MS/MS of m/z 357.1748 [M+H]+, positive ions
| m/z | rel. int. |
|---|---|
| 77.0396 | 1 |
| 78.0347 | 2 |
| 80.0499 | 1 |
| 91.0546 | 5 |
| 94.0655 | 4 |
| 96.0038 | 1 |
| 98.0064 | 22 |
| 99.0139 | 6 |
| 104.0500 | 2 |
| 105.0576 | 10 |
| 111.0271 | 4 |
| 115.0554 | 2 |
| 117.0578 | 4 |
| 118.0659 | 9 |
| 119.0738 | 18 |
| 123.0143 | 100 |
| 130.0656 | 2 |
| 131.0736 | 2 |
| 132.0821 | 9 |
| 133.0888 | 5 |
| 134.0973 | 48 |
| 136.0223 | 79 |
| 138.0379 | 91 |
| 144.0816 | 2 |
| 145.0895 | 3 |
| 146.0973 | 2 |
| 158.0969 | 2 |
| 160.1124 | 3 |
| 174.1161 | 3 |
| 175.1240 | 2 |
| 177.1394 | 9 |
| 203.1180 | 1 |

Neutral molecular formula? C19H24N4OS. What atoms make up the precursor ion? C19H25N4OS+. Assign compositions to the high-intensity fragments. 138.0379 C7H8NS+; 136.0223 C7H6NS+; 123.0143 C6H5NS+. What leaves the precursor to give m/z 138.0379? C12H17N3O. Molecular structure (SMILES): Cc1cccc(N2CCN(C(=O)NC(c3nccs3)C3CC3)CC2)c1. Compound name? N-[cyclopropyl(1,3-thiazol-2-yl)methyl]-4-(3-methylphenyl)piperazine-1-carboxamide. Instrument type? Bruker timsTOF Pro 2. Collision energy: 60 eV. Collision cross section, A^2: 193.0.
